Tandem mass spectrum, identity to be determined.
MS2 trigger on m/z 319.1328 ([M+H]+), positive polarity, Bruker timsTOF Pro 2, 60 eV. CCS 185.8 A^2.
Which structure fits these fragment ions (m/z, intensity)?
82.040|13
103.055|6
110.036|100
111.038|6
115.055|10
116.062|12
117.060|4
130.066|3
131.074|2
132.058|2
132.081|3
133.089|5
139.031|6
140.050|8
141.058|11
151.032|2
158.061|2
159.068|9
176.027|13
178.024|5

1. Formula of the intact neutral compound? C16H19ClN4O
2. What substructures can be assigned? urea; benzene ring; pyrazole; aryl chloride
3. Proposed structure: CC(C)n1cc(NC(=O)N2CCc3ccc(Cl)cc3C2)cn1
